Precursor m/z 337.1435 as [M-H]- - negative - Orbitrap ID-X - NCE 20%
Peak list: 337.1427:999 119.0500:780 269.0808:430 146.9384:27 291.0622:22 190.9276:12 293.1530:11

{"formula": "C21H22O4", "class": "Phenylpropanoids and polyketides > Flavonoids > Flavans", "np_class": "Shikimates and Phenylpropanoids / Flavonoids / Flavanones", "groups": "ketone, phenol, methoxy, benzene ring, prenyl", "smiles": "COc1cc2c(cc1CC=C(C)C)C(=O)CC(c1ccc(O)cc1)O2", "name": "Bavachinin"}
